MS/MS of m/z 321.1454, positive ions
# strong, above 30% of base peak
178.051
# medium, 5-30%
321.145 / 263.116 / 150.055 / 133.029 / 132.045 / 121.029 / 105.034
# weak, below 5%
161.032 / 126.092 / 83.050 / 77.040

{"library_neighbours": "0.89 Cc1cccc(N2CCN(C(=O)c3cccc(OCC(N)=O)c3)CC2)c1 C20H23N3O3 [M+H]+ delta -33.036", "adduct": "[M+H]+", "formula": "C16H20N2O5", "rdbe": "8", "groups": "amide; benzene ring; morpholine", "name": "2-(3-{2,9-dioxa-6-azaspiro[4.5]decane-6-carbonyl}phenoxy)acetamide", "smiles": "NC(=O)COc1cccc(C(=O)N2CCOCC23CCOC3)c1", "instrument": "Bruker timsTOF Pro 2", "collision_energy": "40 eV", "ccs": "169.8"}
